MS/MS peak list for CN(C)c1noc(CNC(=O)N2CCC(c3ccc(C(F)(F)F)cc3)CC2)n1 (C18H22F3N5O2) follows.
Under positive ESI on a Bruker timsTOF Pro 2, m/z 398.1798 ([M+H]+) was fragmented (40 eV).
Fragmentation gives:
large (>30%) at m/z 159.042, 185.058, 213.089, 256.095.
medium (5-30%) at m/z 71.061, 126.067, 165.052, 173.058, 193.083, 199.074, 228.100, 230.116.
small (<5%) at m/z 141.078, 144.094, 169.073, 173.077, 211.074.
CCS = 200.1
